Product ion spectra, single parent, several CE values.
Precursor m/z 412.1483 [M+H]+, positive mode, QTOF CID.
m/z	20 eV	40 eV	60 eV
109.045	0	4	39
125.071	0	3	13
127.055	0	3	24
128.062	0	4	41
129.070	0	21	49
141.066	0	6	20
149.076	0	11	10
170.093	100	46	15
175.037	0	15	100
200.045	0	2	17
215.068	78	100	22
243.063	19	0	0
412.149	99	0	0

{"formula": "C19H20F3N3O4", "smiles": "O=C1NC(=O)C2(CCCN(C(=O)C3CC(c4ccc(OC(F)(F)F)cc4)C3)C2)N1", "name": "7-{3-[4-(trifluoromethoxy)phenyl]cyclobutanecarbonyl}-1,3,7-triazaspiro[4.5]decane-2,4-dione"}
